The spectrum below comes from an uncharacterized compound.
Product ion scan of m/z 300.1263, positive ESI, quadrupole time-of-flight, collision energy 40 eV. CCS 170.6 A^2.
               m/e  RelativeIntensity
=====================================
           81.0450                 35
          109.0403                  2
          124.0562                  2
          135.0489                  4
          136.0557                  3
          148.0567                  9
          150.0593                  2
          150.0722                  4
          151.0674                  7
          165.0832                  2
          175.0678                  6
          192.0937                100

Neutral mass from [M+H]+: 300.1263 - 1.0073 = 299.1190 Da.
Elemental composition C15H14FN5O (+2.6 ppm, RDBE 11), picked from 30 formulas within 10 ppm.
Peak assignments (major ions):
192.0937 C10H11FN3+, loss of C5H4N2O
175.0678 C10H8FN2+, loss of C5H7N3O
81.0450 C4H5N2+, loss of C11H10FN3O
Each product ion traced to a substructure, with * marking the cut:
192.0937 *Nc1cc(C)n(-c2cccc(F)c2)n1
175.0678 *c1cc(C)n(-c2cccc(F)c2)n1
81.0450 *Cc1ccn[nH]1
We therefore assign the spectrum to Cc1cc(NC(=O)Cc2ccn[nH]2)nn1-c1cccc(F)c1, a compound of formula C15H14FN5O.
